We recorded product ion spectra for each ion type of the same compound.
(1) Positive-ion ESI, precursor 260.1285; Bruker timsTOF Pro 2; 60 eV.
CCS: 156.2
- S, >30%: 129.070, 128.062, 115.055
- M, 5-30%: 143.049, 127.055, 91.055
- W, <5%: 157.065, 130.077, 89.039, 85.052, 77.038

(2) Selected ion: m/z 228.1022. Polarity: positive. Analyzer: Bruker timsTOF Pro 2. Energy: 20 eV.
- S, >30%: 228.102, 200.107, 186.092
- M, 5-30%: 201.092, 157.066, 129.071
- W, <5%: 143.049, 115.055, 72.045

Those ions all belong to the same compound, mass 259.1212 from 260.1285 as [M+H]+, 259.1211 from 228.1022 as [M+H-CH3OH]+.
1. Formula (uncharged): C15H17NO3
2. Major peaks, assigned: from the [M+H-CH3OH]+ precursor, 201.092 C13H13O2+; 200.107 C13H14NO+; 186.092 C12H12NO+; 157.066 C11H9O+; 129.071 C10H9+
3. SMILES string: COCCN1C(=O)CC2(CCc3ccccc32)C1=O
4. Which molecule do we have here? 1'-(2-methoxyethyl)-2,3-dihydrospiro[indene-1,3'-pyrrolidine]-2',5'-dione
